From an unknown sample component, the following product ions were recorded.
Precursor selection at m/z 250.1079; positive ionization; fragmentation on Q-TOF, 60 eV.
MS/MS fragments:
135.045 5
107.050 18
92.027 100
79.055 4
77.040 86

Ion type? [M+H]+
Q: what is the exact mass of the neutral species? 249.1001
Formula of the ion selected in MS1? C13H16NO4+
Which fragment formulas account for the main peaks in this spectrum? 135.045 C8H7O2+, 107.050 C7H7O+, 92.027 C6H4O+, 79.055 C6H7+, 77.040 C6H5+
Fragment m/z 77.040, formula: C6H5+
Neutral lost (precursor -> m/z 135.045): C5H9NO2
Can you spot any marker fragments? 135.045 = methylenedioxybenzyl or methoxybenzoyl; 77.040 = phenyl
Deduce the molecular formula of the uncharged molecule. C13H15NO4
RDBE: 7
Contained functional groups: carboxylic acid; amide; methoxy; benzene ring
SMILES: COc1cccc(C(=O)NC2(CC(=O)O)CC2)c1
Proper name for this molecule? 2-[1-(3-methoxybenzamido)cyclopropyl]acetic acid
